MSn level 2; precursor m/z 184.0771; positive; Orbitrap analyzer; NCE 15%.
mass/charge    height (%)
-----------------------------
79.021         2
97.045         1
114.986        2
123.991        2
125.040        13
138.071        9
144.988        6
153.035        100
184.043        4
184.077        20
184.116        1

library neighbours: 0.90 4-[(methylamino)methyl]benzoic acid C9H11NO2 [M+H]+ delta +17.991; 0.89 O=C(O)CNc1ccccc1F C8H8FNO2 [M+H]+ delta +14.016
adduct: [M+H]+
candidate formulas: C9H10FNO2 (+1.5 ppm), C6H11F2NO3 (-4.8 ppm)
formula: C9H10FNO2
fragments: 153.035 C8H6FO2+, 138.071 C8H9FN+, 125.040 C7H6FO+
smiles: CNC(C(=O)O)c1ccc(F)cc1
name: 2-(4-fluorophenyl)-2-(methylamino)acetic acid
